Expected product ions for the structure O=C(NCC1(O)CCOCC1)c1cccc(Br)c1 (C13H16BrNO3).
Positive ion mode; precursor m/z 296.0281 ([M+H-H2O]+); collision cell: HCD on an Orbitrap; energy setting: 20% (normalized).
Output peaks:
{"mzs": [97.064, 182.944, 199.971, 266.018, 278.018, 296.029],
 "intensities": [100, 47, 8, 38, 6, 61],
 "ann": ["C6H9O+", "C7H4BrO+", "C7H7BrNO+", "C12H13BrNO+", "C13H13BrNO+", "C13H15BrNO2+"]}
